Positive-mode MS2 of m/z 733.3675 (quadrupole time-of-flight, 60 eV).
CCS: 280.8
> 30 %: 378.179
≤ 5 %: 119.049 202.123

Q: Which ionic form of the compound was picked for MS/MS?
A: [2M+Na]+
Q: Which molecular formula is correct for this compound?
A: C20H25N3O3
Q: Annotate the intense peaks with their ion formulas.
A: 378.179 C20H25N3NaO3+
Q: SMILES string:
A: Cc1ccc(C(=O)N2CCCCC2c2nnc(C3CCOCC3)o2)cc1
Q: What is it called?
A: 1-(4-methylbenzoyl)-2-[5-(oxan-4-yl)-1,3,4-oxadiazol-2-yl]piperidine
